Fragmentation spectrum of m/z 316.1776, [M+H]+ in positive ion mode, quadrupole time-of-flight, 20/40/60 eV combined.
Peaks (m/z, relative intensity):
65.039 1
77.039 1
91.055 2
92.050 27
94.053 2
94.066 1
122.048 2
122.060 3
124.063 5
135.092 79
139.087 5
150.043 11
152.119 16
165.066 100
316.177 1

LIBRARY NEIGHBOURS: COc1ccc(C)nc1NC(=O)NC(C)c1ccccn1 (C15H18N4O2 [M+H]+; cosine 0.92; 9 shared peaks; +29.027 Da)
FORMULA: C16H21N5O2
SMILES: COc1ccc(C)nc1NC(=O)NCc1cc(C2CC2)n(C)n1
